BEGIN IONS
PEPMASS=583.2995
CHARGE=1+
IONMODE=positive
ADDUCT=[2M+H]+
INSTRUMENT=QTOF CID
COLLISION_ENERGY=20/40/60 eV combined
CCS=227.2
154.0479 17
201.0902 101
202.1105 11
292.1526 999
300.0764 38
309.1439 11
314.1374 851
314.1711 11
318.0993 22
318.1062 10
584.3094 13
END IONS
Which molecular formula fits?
C16H21NO4
Unsaturation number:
7
Moieties:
carboxylic acid, amide, benzene ring, morpholine
Structure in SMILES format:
CC(C)(CC(=O)N1CCOCC1C(=O)O)c1ccccc1
Molecule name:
4-(3-methyl-3-phenylbutanoyl)morpholine-3-carboxylic acid
